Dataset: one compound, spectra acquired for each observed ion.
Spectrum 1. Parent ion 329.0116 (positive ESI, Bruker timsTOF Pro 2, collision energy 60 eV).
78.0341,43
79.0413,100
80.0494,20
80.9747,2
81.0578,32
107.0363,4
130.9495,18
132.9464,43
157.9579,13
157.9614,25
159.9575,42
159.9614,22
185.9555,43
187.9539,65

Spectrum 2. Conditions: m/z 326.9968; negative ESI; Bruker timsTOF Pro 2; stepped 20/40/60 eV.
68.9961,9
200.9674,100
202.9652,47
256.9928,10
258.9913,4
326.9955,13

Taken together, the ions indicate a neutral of 328.0043 from 329.0116 as [M+H]+, 328.0041 from 326.9968 as [M-H]-.
Elemental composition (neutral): C10H12BrF3N2O2
Assign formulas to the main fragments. from the [M-H]- precursor, 256.9928 C9H10BrN2O2-, 200.9674 C6H6BrN2O-, 68.9961 CF3-
Compound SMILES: Cn1cc(Br)cc1C(=O)NCCC(O)C(F)(F)F
